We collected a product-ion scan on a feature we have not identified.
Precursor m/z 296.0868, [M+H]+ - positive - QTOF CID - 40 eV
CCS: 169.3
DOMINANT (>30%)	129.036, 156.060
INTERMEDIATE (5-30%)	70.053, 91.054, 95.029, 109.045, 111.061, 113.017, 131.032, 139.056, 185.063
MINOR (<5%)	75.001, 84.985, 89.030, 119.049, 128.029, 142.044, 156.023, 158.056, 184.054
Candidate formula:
C13H14FN3O2S
2D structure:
CCc1nnc(NC(=O)C(C)Oc2ccc(F)cc2)s1
